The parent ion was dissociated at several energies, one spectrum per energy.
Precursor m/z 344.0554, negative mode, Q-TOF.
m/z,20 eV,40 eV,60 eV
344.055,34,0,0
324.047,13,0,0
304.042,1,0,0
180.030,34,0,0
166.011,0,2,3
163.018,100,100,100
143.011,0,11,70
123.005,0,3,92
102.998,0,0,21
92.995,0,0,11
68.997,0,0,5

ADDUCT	[M-H]-
FRAGMENTS	324.047 C15H9F3NO4-, 180.030 C8H6NO4-, 163.018 C7H3F4-, 143.011 C7H2F3-, 123.005 C7HF2-
FORMULA	C15H11F4NO4
SMILES	COC(=O)c1ccc(CNC(=O)c2ccc(F)cc2C(F)(F)F)o1
